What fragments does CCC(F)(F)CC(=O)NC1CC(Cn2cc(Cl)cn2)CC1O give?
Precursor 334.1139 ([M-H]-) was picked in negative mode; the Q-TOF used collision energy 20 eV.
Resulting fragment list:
mz: 100.992, int: 8
mz: 240.055, int: 17 C10H11ClN3O2-
mz: 294.102, int: 100 C14H17ClN3O2-
mz: 314.109, int: 8 C14H18ClFN3O2-
mz: 334.115, int: 8 C14H19ClF2N3O2-
